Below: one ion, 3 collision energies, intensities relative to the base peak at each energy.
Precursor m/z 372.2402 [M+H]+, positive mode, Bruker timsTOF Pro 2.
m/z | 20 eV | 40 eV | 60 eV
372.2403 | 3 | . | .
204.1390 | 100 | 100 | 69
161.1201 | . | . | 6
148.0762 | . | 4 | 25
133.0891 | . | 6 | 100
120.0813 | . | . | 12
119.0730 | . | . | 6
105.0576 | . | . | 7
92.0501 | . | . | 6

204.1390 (C13H18NO+) rules the low-energy spectrum, and 133.0891 (C9H11N+) rules the high-energy one.
{"fragments": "204.1390 C13H18NO+; 148.0762 C9H10NO+; 133.0891 C9H11N+; 120.0813 C8H10N+", "formula": "C20H29N5O2", "smiles": "CCCCN(CC)c1ccc(C(=O)N2CCOC(c3nc(C)n[nH]3)C2)cc1"}
